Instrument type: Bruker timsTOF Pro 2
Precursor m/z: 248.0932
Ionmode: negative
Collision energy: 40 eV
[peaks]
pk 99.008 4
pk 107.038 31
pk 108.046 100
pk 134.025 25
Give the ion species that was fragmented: [M-H]-
Possible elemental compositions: C13H15NO4 (+1.5 ppm), C10H16FNO5 (-3.1 ppm), C8H15F4NO3 (+6.7 ppm), C11H12FN5O (-8.5 ppm); 10 CHNOPSFCl formulas within 10 ppm
Give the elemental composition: C13H15NO4
Which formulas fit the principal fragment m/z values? 134.025 C7H4NO2-, 108.046 C6H6NO-, 107.038 C6H5NO-, 99.008 C4H3O3-
Can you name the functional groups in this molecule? carboxylic acid; lactam; benzene ring
Annotated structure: CCOc1ccccc1N1CC(C(=O)O)CC1=O
